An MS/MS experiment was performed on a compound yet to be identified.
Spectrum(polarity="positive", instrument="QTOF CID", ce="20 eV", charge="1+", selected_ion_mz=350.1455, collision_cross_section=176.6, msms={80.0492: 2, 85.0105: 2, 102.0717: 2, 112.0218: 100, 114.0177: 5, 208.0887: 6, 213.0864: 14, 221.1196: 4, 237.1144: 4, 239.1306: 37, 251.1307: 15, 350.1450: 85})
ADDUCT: [M+H]+
FORMULA: C16H20FN5OS
SMILES: Cc1ncsc1CN1CC(F)CC1CN(C)C(=O)c1cnccn1
